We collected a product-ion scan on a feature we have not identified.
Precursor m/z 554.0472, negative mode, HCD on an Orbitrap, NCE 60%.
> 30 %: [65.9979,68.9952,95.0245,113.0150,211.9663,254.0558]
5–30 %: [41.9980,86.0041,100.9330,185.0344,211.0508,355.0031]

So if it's [M-H]-, the molecule itself is 554.0472 + 1.0073 = 555.0545 Da.
Candidates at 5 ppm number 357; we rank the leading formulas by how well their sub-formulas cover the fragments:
C15H19ClF4N5O9P -0.1 ppm, 97%
C15H13F4N9O8S +0.2 ppm, 97%
C23H17F4N3O5S2 -0.2 ppm, 97%
C16H19Cl2F4N5O8 -0.4 ppm, 97%
C22H17Cl2F6N3O3 -1.2 ppm, 97%
Coverage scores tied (C22H17Cl2F6N3O3, C15H13F4N9O8S); formula set to C22H17Cl2F6N3O3 (-1.2 ppm, RDBE 12).
Fragment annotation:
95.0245 C4H3N2O-, loss of C18H13Cl2F6NO2
68.9952 CF3-, loss of C21H16Cl2F3N3O3
65.9979 C3NO-, loss of C19H16Cl2F6N2O2
41.9980 CNO-, loss of C21H16Cl2F6N2O2; cyanate
Compound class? Benzene and substituted derivatives / Benzoic acids and derivatives
Conclusion: Fluralaner, C22H17Cl2F6N3O3, Cc1cc(C2=NOC(c3cc(Cl)cc(Cl)c3)(C(F)(F)F)C2)ccc1C(=O)NCC(=O)NCC(F)(F)F.
